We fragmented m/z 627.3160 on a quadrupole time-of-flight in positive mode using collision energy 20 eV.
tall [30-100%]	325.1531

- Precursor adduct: [2M+Na]+
- What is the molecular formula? C17H22N2O3
- Which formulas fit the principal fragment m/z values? 325.1531 C17H22N2NaO3+
